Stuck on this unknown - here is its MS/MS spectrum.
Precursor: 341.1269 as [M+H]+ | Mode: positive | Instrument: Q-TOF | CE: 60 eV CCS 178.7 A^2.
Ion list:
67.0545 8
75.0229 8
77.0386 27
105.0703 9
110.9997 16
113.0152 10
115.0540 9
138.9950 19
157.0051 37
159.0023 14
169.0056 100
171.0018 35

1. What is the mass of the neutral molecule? 340.1190
2. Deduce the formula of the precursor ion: C16H22ClN2O4+
3. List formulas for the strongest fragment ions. 169.0056 C8H6ClO2+, 157.0051 C7H6ClO2+, 138.9950 C7H4ClO+, 115.0540 C9H7+, 113.0152 C6H6Cl+, 110.9997 C6H4Cl+, 105.0703 C8H9+, 77.0386 C6H5+
4. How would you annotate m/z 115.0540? C9H7+
5. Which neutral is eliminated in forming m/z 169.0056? C8H16N2O2
6. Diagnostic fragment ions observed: 77.0386 = phenyl
7. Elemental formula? C16H21ClN2O4
8. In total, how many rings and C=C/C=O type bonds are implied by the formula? 7
9. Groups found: urea; benzene ring; aryl chloride
10. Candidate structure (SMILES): O=C(NCc1cc(Cl)c2c(c1)OCCCO2)NCC1CCOC1
11. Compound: 1-[(9-chloro-3,4-dihydro-2H-1,5-benzodioxepin-7-yl)methyl]-3-[(oxolan-3-yl)methyl]urea
